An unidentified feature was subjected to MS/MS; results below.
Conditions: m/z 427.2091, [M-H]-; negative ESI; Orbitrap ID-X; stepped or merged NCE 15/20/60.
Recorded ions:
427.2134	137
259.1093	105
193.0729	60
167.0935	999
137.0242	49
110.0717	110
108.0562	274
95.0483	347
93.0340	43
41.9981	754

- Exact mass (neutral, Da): 428.2172
- Elemental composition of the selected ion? C21H27N6O4-
- Identify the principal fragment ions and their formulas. 167.0935 C7H11N4O-, 110.0717 C5H8N3-, 108.0562 C5H6N3-, 95.0483 C4H5N3-, 41.9981 CNO-
- What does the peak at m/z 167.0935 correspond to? C7H11N4O-
- Which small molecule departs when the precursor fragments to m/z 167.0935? C14H16N2O3
- Any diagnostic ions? 41.9981 = cyanate
- Which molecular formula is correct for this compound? C21H28N6O4
- From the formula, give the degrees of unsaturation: 11
- What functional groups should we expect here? amide; urea; benzene ring; pyrazole
- Deduced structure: C(=O)(Nc1cc(C)n(CC(=O)NC)n1)NC(C)c1ccc(OCC(=O)NC2CC2)cc1
